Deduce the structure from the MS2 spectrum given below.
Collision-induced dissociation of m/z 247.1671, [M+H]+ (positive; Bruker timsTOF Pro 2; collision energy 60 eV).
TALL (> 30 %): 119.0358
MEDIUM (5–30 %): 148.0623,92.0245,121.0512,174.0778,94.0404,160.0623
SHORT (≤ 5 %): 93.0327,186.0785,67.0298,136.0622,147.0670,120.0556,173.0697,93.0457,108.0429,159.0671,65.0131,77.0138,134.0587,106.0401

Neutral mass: 246.1593
What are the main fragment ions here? 148.0623 C6H6N5+; 121.0512 C5H5N4+; 119.0358 C5H3N4+
Neutral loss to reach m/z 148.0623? C6H13N
Diagnostic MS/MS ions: 136.0622 = protonated adenine
Which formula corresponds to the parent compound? C12H18N6
What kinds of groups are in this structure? secondary amine; aniline nitrogen; piperidine; imidazole; pyrimidine
Annotation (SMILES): CCNC1CCN(c2[nH]cnc3ncnc2-3)CC1
